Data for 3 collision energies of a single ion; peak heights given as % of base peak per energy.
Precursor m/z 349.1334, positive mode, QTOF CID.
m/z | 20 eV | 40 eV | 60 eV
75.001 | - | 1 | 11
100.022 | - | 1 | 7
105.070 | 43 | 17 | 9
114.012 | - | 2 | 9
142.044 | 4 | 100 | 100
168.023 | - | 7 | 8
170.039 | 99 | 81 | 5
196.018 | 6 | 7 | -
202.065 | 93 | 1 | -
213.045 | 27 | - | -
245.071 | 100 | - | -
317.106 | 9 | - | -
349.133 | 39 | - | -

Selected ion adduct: [M+H]+
List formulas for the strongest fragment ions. 170.039 C6H8N3OS+, 142.044 C5H8N3S+, 105.070 C8H9+
Chemical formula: C16H20N4O3S
Putative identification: methyl 4-(5-{[(1-phenylethyl)carbamoyl]amino}-1,3,4-thiadiazol-2-yl)butanoate
Propose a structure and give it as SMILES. O=C(CCCc1nnc(NC(=O)NC(C)c2ccccc2)s1)OC
